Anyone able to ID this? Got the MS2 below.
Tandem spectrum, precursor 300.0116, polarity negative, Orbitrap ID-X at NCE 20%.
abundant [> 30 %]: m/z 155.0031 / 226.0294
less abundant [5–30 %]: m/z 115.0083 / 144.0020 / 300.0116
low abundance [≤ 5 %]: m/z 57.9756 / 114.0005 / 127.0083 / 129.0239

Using [M-H]-, the arithmetic 300.0116 + 1.0073 gives 301.0189 Da for M.
formula_candidates=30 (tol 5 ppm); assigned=C10H9ClFN5OS; error=-3.9 ppm; rdbe=8
Consistent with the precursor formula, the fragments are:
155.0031 C4H3N4OS-, loss of C6H5ClFN
144.0020 C6H4ClFN-, loss of C4H4N4OS
127.0083 C3H3N4S-, loss of C7H5ClFNO
115.0083 C2H3N4S-, loss of C8H5ClFNO
Observed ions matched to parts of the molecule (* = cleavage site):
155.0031 *C(=O)CSc1n[nH]c(N)n1
144.0020 *Nc1ccc(F)c(Cl)c1
127.0083 *CSc1n[nH]c(N)n1
115.0083 *Sc1n[nH]c(N)n1
Assigned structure Nc1nc(SCC(=O)Nc2ccc(F)c(Cl)c2)n[nH]1; molecular formula C10H9ClFN5OS.
Superclass/class: Benzenoids > Benzene and substituted derivatives > Anilides
